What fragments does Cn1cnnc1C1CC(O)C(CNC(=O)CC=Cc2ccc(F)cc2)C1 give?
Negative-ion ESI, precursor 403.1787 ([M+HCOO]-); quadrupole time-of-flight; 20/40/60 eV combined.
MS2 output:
# Large (>30%)
357.1727, 221.1045
# Medium (5-30%)
135.0613, 133.0458
CCS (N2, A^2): 191.4
